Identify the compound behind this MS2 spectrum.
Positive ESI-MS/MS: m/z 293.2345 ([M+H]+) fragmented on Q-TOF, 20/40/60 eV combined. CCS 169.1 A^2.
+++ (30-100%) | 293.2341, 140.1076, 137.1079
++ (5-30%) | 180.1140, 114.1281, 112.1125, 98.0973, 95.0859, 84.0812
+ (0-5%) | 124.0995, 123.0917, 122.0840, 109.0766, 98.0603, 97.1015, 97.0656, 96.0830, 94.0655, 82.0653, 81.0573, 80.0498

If [M+H]+ is correct, the neutral compound is 293.2345 - 1.0073 = 292.2272 Da.
Mass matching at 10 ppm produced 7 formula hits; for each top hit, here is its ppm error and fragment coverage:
C13H29FN4O2 -0.8 ppm, 15%
C16H28N4O +3.1 ppm, 92%
C9H25FN10 +8.4 ppm, 22%
Under C16H28N4O, m/z 180.1140 reads as C9H14N3O+; under C9H25FN10 it has no valid formula.
Since C16H28N4O explains more fragment intensity than any rival, it was chosen (+3.1 ppm, RDBE 5).
Peak-by-peak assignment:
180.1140 C9H14N3O+, loss of C7H15N
140.1076 C8H14NO+, loss of C8H15N3
137.1079 C8H13N2+, loss of C8H16N2O
114.1281 C7H16N+, loss of C9H13N3O
112.1125 C7H14N+, loss of C9H15N3O
98.0973 C6H12N+, loss of C10H17N3O
84.0812 C5H10N+, loss of C11H19N3O
Interpreted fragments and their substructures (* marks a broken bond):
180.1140 *C(=O)NCCc1c(C)nn(C)c1C
140.1076 *C(=O)N1CCCC1C(C)C
137.1079 *CCc1c(C)nn(C)c1C
114.1281 *N1CCCC1C(C)C
All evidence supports C16H28N4O with the connectivity Cc1nn(C)c(C)c1CCNC(=O)N1CCCC1C(C)C.
Some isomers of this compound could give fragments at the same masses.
